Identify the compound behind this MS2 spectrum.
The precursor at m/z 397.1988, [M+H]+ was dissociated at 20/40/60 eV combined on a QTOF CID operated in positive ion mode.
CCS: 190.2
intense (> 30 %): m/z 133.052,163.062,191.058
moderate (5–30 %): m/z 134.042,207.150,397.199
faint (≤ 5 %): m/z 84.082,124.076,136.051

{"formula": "C20H24N6O3", "groups": "amide; methoxy; aniline nitrogen; benzene ring; piperidine; pyrazole; pyrimidine", "name": "5-(2-{4-[(3-methoxyphenyl)amino]piperidin-1-yl}-2-oxoethyl)-1-methyl-1H,4H,5H-pyrazolo[3,4-d]pyrimidin-4-one", "smiles": "COc1cccc(NC2CCN(C(=O)Cn3cnc4c(cnn4C)c3=O)CC2)c1"}
